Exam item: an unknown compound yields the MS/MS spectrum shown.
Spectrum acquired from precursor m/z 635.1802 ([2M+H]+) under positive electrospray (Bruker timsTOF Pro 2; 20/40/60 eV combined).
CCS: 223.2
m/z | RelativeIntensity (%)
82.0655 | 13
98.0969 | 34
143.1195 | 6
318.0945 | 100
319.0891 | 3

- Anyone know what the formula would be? C12H19N3O3S2
- Structure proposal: c1(CNC(=O)C2NCCC2(C)C)ccc(S(N)(=O)=O)s1
